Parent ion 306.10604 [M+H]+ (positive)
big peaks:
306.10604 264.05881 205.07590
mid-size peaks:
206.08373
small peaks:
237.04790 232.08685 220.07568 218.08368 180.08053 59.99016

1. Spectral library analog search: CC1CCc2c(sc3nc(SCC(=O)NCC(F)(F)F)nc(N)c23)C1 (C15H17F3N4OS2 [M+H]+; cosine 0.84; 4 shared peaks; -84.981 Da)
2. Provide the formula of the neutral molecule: C18H15N3S
3. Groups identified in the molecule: thioether, benzene ring
4. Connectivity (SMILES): CCCSc1nnc2c3ccccc3c3ccccc3c2n1
5. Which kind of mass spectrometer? Orbitrap ID-X
6. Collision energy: merged NCE 20/45/60
